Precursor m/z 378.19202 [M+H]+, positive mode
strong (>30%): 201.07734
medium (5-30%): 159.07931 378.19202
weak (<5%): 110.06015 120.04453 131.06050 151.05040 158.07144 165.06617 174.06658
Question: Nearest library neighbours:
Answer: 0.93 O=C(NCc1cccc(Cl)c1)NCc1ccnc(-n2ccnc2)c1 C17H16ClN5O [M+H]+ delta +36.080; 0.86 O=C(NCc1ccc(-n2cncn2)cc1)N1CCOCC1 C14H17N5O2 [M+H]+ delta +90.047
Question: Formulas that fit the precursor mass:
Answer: C13H27N7O4S (+0.6 ppm), C21H23N5O2 (-1.1 ppm), C12H25FN9O2P (-1.4 ppm), C13H25ClFN9O (-1.9 ppm); 30 CHNOPSFCl formulas within 5 ppm
Question: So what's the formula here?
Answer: C21H23N5O2
Question: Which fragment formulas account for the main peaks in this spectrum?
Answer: 201.07734 C10H9N4O+; 174.06658 C9H8N3O+
Question: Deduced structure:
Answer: CC1CN(C(=O)NCc2ccc(-n3ccnc3)nc2)CC(c2ccccc2)O1
Question: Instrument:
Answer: Orbitrap ID-X
Question: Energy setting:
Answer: NCE 20/45/60 merged
